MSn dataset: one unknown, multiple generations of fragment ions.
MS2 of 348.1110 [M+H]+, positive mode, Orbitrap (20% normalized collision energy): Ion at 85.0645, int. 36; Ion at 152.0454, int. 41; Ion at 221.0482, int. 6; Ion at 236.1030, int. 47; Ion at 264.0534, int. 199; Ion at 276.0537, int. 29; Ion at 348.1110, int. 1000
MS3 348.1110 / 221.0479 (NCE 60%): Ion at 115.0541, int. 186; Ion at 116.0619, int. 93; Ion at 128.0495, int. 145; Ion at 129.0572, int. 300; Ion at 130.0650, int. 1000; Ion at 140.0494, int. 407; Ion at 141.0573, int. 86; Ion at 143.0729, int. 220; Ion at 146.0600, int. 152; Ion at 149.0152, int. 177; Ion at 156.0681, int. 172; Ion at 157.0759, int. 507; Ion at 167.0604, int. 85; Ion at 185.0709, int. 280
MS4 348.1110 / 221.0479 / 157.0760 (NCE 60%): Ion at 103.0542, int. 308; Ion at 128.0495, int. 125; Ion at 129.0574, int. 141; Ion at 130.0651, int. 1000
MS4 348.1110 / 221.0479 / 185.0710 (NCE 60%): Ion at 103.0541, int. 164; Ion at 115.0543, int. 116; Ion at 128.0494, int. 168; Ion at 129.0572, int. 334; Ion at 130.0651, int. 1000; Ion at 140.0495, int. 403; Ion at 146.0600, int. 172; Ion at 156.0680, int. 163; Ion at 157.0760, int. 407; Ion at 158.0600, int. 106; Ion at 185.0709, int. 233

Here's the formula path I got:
C17H19ClN3O3+, minus C6H9NO2 gives C11H10ClN2O+, minus CHClO gives C10H9N2+
C17H19ClN3O3+, minus C6H9NO2 gives C11H10ClN2O+, minus ClH gives C11H9N2O+
- Which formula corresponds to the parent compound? C17H18ClN3O3
- Elucidated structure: O=C1NC2=C(C(=O)N(CC3CCCO3)C2)C(c2ccccc2Cl)N1
